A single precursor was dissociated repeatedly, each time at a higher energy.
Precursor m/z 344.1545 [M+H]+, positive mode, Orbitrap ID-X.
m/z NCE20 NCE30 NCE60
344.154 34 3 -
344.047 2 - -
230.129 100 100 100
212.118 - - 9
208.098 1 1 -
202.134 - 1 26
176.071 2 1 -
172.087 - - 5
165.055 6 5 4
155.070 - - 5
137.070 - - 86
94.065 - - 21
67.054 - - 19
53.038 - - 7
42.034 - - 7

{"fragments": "230.129 C13H16N3O+, 202.134 C12H16N3+, 94.065 C6H8N+, 67.054 C5H7+", "formula": "C17H21N5OS", "smiles": "c1(N2CCCC(C(=O)Nc3nc(C)cs3)C2)cc2c(nn1)CCC2"}
